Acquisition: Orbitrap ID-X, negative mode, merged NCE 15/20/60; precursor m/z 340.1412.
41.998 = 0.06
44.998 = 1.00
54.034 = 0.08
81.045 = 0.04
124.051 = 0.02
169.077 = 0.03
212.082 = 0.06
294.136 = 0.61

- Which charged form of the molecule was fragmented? [M+HCOO]-
- Formula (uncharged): C16H17N5O
- Fragmentation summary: 294.136 C16H16N5O-; 212.082 C12H10N3O-; 81.045 C4H5N2-; 54.034 C3H4N-; 41.998 CNO-
- Substructure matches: amide; benzene ring; pyrazole
- Assigned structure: Cn1nccc1C(=O)NCCc1cnn(-c2ccccc2)c1
